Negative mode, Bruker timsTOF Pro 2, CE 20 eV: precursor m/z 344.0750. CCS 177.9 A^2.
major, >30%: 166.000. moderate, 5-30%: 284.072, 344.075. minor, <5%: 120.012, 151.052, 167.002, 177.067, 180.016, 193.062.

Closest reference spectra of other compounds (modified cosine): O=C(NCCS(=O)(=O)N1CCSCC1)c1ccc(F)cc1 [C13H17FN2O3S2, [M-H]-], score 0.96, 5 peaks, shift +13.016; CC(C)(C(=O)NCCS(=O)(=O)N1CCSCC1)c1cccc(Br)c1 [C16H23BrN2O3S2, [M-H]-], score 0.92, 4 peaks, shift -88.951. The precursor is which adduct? [M-H]-. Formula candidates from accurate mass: C13H19N3O4S2 (+1.7 ppm), C15H21Cl2N3S (-3.0 ppm), C11H10F3N7O3 (+7.4 ppm); 89 CHNOPSFCl formulas within 10 ppm. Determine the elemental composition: C13H19N3O4S2. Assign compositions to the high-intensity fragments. 284.072 C11H14N3O4S-; 166.000 C4H8NO2S2-. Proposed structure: COc1ccc(C(=O)NCCS(=O)(=O)N2CCSCC2)cn1. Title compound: 6-methoxy-N-[2-(thiomorpholine-4-sulfonyl)ethyl]pyridine-3-carboxamide.
